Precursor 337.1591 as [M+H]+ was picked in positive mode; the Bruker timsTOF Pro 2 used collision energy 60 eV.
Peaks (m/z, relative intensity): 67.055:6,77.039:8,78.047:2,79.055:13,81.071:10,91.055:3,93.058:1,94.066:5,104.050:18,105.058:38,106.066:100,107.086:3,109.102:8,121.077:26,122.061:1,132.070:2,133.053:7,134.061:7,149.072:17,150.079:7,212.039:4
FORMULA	C17H24N2O3S
GROUPS	amide; aniline nitrogen; sulfonamide; benzene ring
SMILES	Cc1ccc(C(=O)NCC2CC3CCC2C3)cc1NS(C)(=O)=O
